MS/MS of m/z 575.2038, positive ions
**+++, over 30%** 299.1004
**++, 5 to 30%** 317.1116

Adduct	[2M+Na]+
Formula	C12H15F3N2O2
Instrument	Bruker timsTOF Pro 2
Collision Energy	stepped 20/40/60 eV
Ccs	221.9
